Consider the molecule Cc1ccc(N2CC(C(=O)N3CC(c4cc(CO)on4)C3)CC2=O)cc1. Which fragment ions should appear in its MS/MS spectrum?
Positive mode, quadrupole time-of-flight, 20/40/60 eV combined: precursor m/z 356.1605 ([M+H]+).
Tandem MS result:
LARGE (> 30 %) | 120.0812 [C8H10N+]	237.0872 [C11H13N2O4+]
MEDIUM (5–30 %) | 91.0545 [C7H7+]	356.1608 [C19H22N3O4+]
SMALL (≤ 5 %) | 93.0703 [C7H9+]	155.0812 [C7H11N2O2+]
